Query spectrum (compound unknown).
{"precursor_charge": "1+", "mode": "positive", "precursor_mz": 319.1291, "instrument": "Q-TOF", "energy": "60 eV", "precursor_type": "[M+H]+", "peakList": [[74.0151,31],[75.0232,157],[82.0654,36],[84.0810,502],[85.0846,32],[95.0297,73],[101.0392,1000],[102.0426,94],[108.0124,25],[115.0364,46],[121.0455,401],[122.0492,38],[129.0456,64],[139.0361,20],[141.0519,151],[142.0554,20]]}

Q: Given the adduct [M+H]+, what is the neutral mass? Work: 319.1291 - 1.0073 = 318.1218 Da.
Taking C14H20F2N2O2S from the 58 candidates at 10 ppm (+1.5 ppm error, RDBE 5).
Sub-formulas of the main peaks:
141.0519 C8H7F2+, loss of C6H14N2O2S
115.0364 C6H5F2+, loss of C8H16N2O2S
95.0297 C6H4F+, loss of C8H17FN2O2S
84.0810 C5H10N+, loss of C9H11F2NO2S
82.0654 C5H8N+, loss of C9H13F2NO2S
75.0232 C6H3+, loss of C8H18F2N2O2S
74.0151 C6H2+, loss of C8H19F2N2O2S
Cleavage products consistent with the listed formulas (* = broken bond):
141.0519 *C(C)c1cc(F)cc(F)c1
115.0364 *c1cc(F)cc(F)c1
84.0810 *CC1CCCN1*
82.0654 *CC1CCCN1*
The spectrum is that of [1-(3,5-difluorophenyl)ethyl]({[(2R)-1-methanesulfonylpyrrolidin-2-yl]methyl})amine, C14H20F2N2O2S, SMILES CC(NCC1CCCN1S(C)(=O)=O)c1cc(F)cc(F)c1.
